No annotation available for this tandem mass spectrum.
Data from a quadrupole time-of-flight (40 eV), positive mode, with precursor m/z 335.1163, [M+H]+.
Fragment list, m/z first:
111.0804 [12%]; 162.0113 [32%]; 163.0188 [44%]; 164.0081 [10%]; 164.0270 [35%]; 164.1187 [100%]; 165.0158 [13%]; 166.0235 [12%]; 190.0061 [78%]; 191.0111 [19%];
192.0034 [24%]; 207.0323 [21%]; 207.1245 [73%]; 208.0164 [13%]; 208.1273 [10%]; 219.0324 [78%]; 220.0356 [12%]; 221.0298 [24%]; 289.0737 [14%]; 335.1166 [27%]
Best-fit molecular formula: C17H19ClN2O3. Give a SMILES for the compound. O=C(NCCC1(O)CCCOC1)c1ccnc2cc(Cl)ccc12. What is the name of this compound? 7-chloro-N-[2-(3-hydroxyoxan-3-yl)ethyl]quinoline-4-carboxamide.
